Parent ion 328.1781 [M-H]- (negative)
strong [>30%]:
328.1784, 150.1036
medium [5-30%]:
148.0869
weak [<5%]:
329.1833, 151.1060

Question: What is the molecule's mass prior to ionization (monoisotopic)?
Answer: 329.1852
Question: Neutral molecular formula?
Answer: C17H23N5O2
Question: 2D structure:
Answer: O=C(c1c[nH]nc1C1CCOCC1)N1CCCC(c2ncc[nH]2)C1
Question: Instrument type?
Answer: Bruker timsTOF Pro 2
Question: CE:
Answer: 20/40/60 eV combined
Question: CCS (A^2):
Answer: 179.4
